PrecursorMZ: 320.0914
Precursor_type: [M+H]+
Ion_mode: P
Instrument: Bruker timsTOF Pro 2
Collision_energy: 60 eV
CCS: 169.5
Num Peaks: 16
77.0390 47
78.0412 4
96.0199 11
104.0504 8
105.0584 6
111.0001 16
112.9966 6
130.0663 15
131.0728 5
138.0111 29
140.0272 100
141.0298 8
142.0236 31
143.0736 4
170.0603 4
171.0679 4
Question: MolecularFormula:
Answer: C14H14ClN5O2
Question: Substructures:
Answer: amide, lactam, benzene ring, aryl chloride
Question: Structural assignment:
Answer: CN(C(=O)c1c[nH]nn1)C1CCN(c2ccccc2Cl)C1=O
